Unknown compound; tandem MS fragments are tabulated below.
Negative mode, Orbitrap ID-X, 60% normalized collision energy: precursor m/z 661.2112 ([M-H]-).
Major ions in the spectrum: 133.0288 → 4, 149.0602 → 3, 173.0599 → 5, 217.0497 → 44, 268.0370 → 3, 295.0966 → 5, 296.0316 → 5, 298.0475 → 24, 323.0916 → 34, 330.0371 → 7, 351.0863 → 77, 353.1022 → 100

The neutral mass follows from [M-H]- as 661.2112 + 1.0073 = 662.2185 Da.
Even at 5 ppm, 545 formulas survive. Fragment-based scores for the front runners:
C28H34N6O13 +0.1 ppm, 100%
C36H38O10S -0.1 ppm, 100%
C34H40F2O7S2 +0.2 ppm, 100%
C32H38O15 -3.9 ppm, 100%
Coverage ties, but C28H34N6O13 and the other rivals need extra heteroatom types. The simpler C32H38O15 is right (-3.9 ppm; RDBE 14).
Top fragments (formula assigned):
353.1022 C20H17O6-, loss of C12H20O9
351.0863 C20H15O6-, loss of C12H22O9
323.0916 C19H15O5-, loss of C13H22O10
Assigned: Epimedoside A / C32H38O15 / CC(C)=CCc1c(OC2OC(CO)C(O)C(O)C2O)cc(O)c2c(=O)c(OC3OC(C)C(O)C(O)C3O)c(-c3ccc(O)cc3)oc12
NP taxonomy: Shikimates and Phenylpropanoids / Flavonoids / Flavonols
Primary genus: Epimedium
